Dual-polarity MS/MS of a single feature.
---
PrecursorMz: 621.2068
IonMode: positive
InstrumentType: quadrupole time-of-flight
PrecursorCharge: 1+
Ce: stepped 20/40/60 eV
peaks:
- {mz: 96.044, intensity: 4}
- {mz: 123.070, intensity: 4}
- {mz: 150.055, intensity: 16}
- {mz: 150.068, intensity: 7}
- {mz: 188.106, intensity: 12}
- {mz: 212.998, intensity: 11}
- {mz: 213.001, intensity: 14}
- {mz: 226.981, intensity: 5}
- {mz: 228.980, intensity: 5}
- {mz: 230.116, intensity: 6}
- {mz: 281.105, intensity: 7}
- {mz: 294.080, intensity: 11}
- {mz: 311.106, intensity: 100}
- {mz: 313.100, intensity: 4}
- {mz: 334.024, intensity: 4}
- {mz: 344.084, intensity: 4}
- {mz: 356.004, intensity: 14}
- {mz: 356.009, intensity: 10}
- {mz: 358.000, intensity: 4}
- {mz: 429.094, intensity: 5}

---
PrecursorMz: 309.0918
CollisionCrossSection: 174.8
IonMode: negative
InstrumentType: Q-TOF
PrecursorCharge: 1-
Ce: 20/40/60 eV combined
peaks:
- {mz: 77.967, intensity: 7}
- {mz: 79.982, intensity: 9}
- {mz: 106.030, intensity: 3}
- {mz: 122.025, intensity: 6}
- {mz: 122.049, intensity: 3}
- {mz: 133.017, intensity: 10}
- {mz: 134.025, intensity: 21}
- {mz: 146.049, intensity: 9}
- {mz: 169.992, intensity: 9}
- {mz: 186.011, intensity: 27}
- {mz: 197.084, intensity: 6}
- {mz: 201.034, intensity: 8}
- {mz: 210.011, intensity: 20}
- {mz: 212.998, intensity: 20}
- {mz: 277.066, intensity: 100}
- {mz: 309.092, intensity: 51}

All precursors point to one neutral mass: 310.0998 from 621.2068 as [2M+H]+; 310.0991 from 309.0918 as [M-H]-.
1. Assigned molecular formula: C14H18N2O4S
2. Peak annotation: from the [2M+H]+ precursor, 311.106 C14H19N2O4S+, 294.080 C14H16NO4S+, 212.998 C7H5N2O4S+, 188.106 C12H14NO+, 150.055 C8H8NO2+
3. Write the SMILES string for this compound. c1cc(S(N)(=O)=O)cc(NC(=O)CC2C=CCC2)c1OC
4. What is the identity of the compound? 2-(cyclopent-2-en-1-yl)-N-(2-methoxy-5-sulfamoylphenyl)acetamide
